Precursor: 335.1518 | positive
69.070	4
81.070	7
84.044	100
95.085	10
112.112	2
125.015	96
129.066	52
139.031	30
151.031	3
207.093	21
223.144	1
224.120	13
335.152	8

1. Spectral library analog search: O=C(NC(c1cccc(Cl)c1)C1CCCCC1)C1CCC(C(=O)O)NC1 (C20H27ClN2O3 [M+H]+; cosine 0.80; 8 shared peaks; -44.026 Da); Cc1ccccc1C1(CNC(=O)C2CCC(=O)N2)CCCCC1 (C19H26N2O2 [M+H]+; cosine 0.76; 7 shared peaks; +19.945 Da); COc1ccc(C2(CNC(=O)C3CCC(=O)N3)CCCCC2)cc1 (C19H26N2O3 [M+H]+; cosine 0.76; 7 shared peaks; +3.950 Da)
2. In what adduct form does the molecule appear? [M+H]+
3. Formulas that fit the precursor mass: C18H23ClN2O2 (-0.8 ppm), C13H23ClF4N2O (+3.1 ppm), C11H20ClFN8O (+3.8 ppm), C10H20FN8O2P (+4.3 ppm); 25 CHNOPSFCl formulas within 5 ppm
4. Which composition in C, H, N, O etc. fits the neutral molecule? C18H23ClN2O2
5. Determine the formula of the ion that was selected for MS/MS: C18H24ClN2O2+
6. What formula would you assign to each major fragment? 207.093 C13H16Cl+; 139.031 C8H8Cl+; 129.066 C5H9N2O2+; 125.015 C7H6Cl+; 84.044 C4H6NO+
7. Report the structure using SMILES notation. C1CCCCC1(CNC(=O)C1CCC(=O)N1)c1ccc(Cl)cc1
8. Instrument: Orbitrap ID-X
9. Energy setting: NCE 30
